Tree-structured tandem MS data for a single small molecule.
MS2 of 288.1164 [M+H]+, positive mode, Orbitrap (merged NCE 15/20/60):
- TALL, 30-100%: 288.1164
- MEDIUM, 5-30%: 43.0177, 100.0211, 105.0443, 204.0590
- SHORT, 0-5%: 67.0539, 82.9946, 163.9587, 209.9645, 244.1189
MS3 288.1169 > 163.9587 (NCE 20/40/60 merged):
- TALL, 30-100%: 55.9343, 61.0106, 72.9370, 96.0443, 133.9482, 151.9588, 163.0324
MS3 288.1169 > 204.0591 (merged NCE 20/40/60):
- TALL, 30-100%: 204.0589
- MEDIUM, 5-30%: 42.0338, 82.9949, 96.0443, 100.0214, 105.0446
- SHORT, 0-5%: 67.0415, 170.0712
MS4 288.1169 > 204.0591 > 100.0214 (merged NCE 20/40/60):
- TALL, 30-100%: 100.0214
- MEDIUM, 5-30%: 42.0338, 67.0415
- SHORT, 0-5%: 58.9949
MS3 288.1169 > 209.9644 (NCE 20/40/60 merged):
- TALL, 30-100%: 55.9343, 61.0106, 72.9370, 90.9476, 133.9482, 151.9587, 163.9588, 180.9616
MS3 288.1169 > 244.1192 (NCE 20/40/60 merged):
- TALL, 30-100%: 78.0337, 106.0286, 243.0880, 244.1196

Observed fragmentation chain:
C15H18N3OS+ -(C5H8O)-> C10H10N3S+
MolecularFormula:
C15H17N3OS
Propose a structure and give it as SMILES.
Cc1cc(SCC2CCCO2)nc(-c2ccccn2)n1
